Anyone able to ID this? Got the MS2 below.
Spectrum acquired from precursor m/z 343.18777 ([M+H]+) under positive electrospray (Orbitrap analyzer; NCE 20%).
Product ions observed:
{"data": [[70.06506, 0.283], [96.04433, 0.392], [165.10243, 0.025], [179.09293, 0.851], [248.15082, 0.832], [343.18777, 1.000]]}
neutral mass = 342.1804
precursor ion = C17H23N6O2+
fragments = 248.15082 C12H18N5O+, 179.09293 C8H11N4O+, 96.04433 C5H6NO+, 70.06506 C4H8N+
diagnostic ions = 70.06506 = pyrrolinium (proline/pyrrolidine immonium)
formula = C17H22N6O2
rdbe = 10
groups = urea; pyridine; pyrrolidine
smiles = Cc1nc2n(n1)CC(NC(=O)N1CCC(Oc3ccncc3)C1)CC2
